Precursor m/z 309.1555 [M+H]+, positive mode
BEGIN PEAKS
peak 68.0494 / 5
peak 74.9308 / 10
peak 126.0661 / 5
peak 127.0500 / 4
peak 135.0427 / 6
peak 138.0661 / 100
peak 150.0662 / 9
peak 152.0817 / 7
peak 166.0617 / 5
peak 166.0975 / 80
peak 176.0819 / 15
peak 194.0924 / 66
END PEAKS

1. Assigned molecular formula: C14H20N4O4
2. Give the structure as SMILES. COc1cnc(N2CCOC(C(=O)N3CCOCC3)C2)nc1
3. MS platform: Orbitrap ID-X
4. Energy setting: NCE 60
